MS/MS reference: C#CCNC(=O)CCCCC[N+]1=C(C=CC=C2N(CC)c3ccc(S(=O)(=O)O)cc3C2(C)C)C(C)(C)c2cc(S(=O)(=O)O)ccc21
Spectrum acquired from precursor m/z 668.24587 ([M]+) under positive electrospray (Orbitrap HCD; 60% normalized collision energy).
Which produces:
{"mz": [292.06433, 278.08524, 276.06955, 252.06926, 212.10754, 196.11240, 195.10455, 194.09674, 180.08115, 152.10719, 110.06012, 96.08083, 69.06995, 56.04958, 55.01798, 54.03392],
 "abundance": [165, 175, 313, 861, 209, 252, 917, 142, 360, 1000, 265, 125, 250, 240, 151, 222]}
